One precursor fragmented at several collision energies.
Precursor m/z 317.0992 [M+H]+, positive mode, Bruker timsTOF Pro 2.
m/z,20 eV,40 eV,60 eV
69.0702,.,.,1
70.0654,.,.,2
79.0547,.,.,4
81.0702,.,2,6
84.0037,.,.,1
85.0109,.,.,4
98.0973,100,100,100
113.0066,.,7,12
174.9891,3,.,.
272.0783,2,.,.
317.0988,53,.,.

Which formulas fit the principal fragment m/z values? 98.0973 C6H12N+. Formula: C13H20N2O3S2. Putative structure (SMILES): CS(=O)(=O)c1ccc(CNC(=O)C2CCCCCN2)s1.
